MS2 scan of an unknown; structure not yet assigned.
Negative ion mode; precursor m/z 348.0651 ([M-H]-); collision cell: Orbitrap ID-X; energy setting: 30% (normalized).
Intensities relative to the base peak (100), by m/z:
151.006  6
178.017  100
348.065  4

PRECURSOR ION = C18H11ClN5O-
FORMULA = C18H12ClN5O
SMILES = O=C(Nc1cccc2ncccc12)c1ncn(-c2ccc(Cl)cc2)n1
